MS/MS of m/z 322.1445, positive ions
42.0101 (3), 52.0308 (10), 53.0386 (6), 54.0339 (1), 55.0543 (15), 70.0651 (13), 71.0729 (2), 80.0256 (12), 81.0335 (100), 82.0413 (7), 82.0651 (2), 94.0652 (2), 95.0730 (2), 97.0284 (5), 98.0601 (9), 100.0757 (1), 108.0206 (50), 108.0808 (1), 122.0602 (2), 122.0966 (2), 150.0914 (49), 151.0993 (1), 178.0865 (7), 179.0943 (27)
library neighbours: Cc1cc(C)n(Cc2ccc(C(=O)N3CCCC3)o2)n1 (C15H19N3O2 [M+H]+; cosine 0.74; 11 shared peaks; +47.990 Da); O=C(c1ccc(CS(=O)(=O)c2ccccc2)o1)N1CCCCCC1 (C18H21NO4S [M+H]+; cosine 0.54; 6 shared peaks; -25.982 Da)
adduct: [M+H]+
neutral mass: 321.1365
candidate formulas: C12H21ClFN5O2 (+1.4 ppm), C20H19NO3 (+2.3 ppm), C8H19F4N7S (+4.2 ppm); 21 CHNOPSFCl formulas within 5 ppm
formula: C20H19NO3
rdbe: 12
smiles: O=C(c1ccc(COc2cccc3ccccc23)o1)N1CCCC1
instrument: Orbitrap ID-X
collision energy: NCE 60
